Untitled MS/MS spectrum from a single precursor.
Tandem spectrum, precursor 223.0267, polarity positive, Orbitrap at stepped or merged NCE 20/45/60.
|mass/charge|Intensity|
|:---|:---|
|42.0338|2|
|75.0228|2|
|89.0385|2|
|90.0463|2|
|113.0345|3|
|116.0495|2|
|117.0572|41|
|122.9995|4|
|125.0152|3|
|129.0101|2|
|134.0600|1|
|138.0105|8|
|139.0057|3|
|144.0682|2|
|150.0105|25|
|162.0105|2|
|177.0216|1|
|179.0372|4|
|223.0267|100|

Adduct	[M+H]+
Formula	C10H7ClN2O2
Smiles	O=C(O)c1cncn1-c1ccccc1Cl
Name	1-(2-Chlorophenyl)-1H-imidazole-5-carboxylic acid
